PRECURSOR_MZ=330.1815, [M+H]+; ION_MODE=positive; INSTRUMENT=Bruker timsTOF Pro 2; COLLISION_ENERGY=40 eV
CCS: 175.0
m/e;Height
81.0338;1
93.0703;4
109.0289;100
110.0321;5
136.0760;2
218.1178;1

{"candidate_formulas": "C10H25ClFN7O2 (0.0 ppm), C18H23N3O3 (+0.9 ppm), C10H28ClN7OS (-6.8 ppm); 35 CHNOPSFCl formulas within 10 ppm", "formula": "C18H23N3O3", "precursor_ion": "C18H24N3O3+", "fragments": "109.0289 C6H5O2+; 93.0703 C7H9+", "groups": "amide; pyrrolidine; furan", "smiles": "Cc1ccoc1C(=O)N1CC2CCCC2(c2nc(C(C)C)no2)C1"}
